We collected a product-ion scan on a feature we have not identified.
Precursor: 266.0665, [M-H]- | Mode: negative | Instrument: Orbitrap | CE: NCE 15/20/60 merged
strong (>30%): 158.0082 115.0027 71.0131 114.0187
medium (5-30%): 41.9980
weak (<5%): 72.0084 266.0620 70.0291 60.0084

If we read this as [M-H]-, the neutral should be 266.0665 + 1.0073 = 267.0738 Da.
5 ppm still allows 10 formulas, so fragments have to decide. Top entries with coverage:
C10H15F2NO3S -1.1 ppm, 100%
C7H14ClN5O4 +1.3 ppm, 100%
C12H13NO6 -1.9 ppm, 100%
C8H9F4N5O -2.0 ppm, 48%
Equal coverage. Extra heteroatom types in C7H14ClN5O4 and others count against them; C12H13NO6 stands (-1.9 ppm, RDBE 7).
Working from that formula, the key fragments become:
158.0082 C5H4NO5-, loss of C7H8O
115.0027 C4H3O4-, loss of C8H9NO2
114.0187 C4H4NO3-, loss of C8H8O3
72.0084 C2H2NO2-, loss of C10H10O4
71.0131 C3H3O2-, loss of C9H9NO4
41.9980 CNO-, loss of C11H12O5; cyanate
Matched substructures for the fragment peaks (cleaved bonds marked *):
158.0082 *C(=O)NC(CC(=O)O)C(=O)O
115.0027 *C(CC(=O)O)C(=O)O
What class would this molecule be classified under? Carboxylic acids and derivatives / Amino acids, peptides, and analogues
It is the C12H13NO6 compound drawn as O=C(O)CC(NC(=O)OCc1ccccc1)C(=O)O.
